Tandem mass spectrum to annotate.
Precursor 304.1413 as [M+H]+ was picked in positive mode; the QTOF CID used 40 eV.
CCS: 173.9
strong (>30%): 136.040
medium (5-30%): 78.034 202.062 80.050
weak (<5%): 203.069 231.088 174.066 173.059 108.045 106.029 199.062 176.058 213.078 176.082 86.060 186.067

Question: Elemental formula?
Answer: C14H17N5O3
Question: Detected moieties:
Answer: amide, methoxy, pyridine, pyrazole
Question: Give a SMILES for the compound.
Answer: c1ccc(C(=O)Nc2cnn(CC(=O)N(C)C)c2)c(OC)n1
